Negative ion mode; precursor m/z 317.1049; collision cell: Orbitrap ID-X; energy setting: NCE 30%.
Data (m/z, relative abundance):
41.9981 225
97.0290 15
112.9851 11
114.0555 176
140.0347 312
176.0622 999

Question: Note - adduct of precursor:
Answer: [M-H]-
Question: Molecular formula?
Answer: C15H15FN4O3
Question: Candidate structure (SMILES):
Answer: O=C(Nc1ccnn1-c1ccc(F)cc1)NC1CC(C(=O)O)C1
